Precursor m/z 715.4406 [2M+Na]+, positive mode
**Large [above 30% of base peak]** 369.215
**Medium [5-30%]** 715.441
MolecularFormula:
C20H30N2O3
Precursor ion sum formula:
C40H60N4NaO6+
MS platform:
Bruker timsTOF Pro 2
Energy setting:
20 eV
Collision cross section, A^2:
281.1
